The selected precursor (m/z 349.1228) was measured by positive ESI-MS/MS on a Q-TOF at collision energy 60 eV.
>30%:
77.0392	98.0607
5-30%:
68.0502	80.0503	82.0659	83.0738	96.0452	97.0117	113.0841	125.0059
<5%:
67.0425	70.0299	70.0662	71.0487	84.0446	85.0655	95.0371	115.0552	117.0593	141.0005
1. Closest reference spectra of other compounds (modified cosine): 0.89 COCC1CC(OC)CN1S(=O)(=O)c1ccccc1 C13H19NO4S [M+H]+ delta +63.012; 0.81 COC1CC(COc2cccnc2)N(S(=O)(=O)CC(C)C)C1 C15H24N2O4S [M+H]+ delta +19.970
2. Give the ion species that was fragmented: [M+H]+
3. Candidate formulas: C17H20N2O4S (+3.3 ppm), C11H20ClF3N4O3 (-6.0 ppm), C16H23F2O2PS (+8.8 ppm); 93 CHNOPSFCl formulas within 10 ppm
4. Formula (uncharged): C17H20N2O4S
5. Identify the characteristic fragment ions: 77.0392 = phenyl, 70.0662 = pyrrolinium (proline/pyrrolidine immonium)
6. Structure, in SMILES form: c1ccccc1S(=O)(=O)N1CC(OC)CC1COc1cccnc1
